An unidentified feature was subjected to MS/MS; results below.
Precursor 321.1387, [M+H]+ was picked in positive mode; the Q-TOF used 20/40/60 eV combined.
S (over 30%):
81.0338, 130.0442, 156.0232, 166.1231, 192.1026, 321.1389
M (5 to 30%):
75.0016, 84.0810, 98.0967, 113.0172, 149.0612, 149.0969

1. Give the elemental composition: C15H20N4O2S
2. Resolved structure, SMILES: c1(NC(=O)N2CCC(C)CC2c2ccco2)nnc(CC)s1
